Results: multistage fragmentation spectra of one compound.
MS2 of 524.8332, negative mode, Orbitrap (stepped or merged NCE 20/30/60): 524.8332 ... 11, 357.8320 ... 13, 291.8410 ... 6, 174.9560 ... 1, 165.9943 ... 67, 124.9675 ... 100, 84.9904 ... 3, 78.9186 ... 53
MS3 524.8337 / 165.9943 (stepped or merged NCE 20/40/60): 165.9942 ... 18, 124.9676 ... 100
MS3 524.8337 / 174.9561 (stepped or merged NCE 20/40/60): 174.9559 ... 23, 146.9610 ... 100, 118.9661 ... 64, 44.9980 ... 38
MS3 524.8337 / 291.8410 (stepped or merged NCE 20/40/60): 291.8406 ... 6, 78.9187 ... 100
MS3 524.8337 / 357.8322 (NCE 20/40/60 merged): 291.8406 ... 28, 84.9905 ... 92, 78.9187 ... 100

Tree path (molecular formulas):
C13H5Br2F6N2O2S-, minus C8H2Br2F3NO2 gives C5H3F3NS-
C13H5Br2F6N2O2S-, minus C6H4F5NOS gives C7HBr2FNO-
C13H5Br2F6N2O2S-, minus C5H4F3NS gives C8HBr2F3NO2-
ADDUCT	[M-H]-
FORMULA	C13H6Br2F6N2O2S
NAME	Thifluzamide
SMILES	Cc1nc(C(F)(F)F)c(C(=O)Nc2c(Br)cc(OC(F)(F)F)cc2Br)s1
